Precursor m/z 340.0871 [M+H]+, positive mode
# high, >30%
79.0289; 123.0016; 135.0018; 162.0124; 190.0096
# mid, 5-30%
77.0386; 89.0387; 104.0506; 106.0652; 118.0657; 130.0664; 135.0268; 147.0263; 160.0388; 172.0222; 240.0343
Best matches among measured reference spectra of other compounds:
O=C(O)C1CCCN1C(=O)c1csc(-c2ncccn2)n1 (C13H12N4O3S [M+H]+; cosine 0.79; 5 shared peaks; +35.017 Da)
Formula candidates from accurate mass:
C16H10F5N3 (+1.0 ppm), C16H13N5O2S (+2.4 ppm), C8H18ClN9S2 (-5.0 ppm), C15H18Cl2F3N (+8.8 ppm), C8H20F2N3O5PS (-9.2 ppm); 92 CHNOPSFCl formulas within 10 ppm
Composition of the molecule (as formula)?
C16H13N5O2S
Signature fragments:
77.0386 = phenyl
Proposed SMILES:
Cc1ccc(C(N)=O)cc1NC(=O)c1csc(-c2cnccn2)n1
MS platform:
Bruker timsTOF Pro 2
Which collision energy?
60 eV
Collision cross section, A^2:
171.6
